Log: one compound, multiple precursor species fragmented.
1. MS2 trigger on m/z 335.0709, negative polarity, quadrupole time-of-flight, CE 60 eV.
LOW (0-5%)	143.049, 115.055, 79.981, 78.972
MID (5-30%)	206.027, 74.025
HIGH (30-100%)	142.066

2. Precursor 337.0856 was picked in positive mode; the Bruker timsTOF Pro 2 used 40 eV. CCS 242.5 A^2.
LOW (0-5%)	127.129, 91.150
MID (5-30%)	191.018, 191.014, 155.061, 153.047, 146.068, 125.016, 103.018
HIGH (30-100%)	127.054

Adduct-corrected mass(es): 336.0782 from 335.0709 as [M-H]-; 336.0783 from 337.0856 as [M+H]+.
What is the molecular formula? C15H16N2O5S. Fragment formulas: from the [M+H]+ precursor, 146.068 C5H10N2O3+, 127.054 C10H7+. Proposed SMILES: c1c(S(=O)(=O)NCCC(=O)OCC(N)=O)ccc2ccccc12.
